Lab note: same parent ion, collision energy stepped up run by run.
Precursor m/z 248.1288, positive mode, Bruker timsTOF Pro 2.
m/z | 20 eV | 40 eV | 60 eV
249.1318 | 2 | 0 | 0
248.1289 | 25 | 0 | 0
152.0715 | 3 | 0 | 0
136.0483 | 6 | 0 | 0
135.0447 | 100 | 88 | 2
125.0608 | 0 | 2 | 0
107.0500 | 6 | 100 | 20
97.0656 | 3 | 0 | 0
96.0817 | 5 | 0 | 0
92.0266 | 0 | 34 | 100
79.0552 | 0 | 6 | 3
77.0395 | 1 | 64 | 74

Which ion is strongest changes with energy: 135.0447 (C8H7O2+) at the low end, 92.0266 (C6H4O+) at the high end.
Q: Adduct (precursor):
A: [M+H]+
Q: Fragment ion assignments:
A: 135.0447 C8H7O2+; 107.0500 C7H7O+; 92.0266 C6H4O+; 77.0395 C6H5+
Q: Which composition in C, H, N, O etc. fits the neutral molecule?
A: C14H17NO3
Q: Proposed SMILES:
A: C=CC1OCCC1NC(=O)c1cccc(OC)c1
